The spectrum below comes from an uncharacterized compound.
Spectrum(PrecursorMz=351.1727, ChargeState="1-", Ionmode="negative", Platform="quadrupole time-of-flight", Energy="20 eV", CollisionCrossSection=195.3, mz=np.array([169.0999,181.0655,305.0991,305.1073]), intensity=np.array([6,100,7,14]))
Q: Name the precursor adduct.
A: [M-H]-
Q: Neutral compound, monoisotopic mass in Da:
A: 352.1787
Q: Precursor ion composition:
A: C21H23N2O3-
Q: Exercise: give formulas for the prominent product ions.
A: 305.1073 C19H15NO3-, 181.0655 C13H9O-, 169.0999 C8H13N2O2-
Q: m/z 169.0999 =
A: C8H13N2O2-
Q: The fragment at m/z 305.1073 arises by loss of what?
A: C2H8N
Q: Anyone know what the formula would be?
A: C21H24N2O3
Q: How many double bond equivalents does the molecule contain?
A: 11
Q: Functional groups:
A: amide, benzene ring
Q: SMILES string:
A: CC(NC(=O)C1c2ccccc2Oc2ccccc21)C(=O)NC(C)(C)C
Q: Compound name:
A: N-tert-butyl-2-[(9H-xanthen-9-yl)formamido]propanamide
